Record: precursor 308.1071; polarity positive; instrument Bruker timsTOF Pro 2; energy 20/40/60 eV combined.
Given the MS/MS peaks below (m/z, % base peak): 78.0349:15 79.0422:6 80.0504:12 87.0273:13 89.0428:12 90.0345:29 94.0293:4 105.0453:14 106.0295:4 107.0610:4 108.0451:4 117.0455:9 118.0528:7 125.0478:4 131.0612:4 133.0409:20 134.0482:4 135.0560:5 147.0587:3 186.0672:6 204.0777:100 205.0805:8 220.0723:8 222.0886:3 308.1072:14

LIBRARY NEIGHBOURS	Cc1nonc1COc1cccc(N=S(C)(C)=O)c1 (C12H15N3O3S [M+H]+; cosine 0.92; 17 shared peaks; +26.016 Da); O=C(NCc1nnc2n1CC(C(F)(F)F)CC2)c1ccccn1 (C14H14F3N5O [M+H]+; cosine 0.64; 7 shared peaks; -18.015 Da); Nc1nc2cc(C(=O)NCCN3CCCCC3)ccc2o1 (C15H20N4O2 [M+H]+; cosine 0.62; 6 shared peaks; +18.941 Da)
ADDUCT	[M+H]+
CANDIDATE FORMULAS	C14H17N3O3S (+2.5 ppm), C14H17F4NS (-6.4 ppm), C14H20ClF2NS (+8.2 ppm), C9H15F2N7OS (-9.3 ppm); 45 CHNOPSFCl formulas within 10 ppm
FORMULA	C14H17N3O3S
SMILES	Cc1nonc1COc1cccc(N=S2(=O)CCCC2)c1
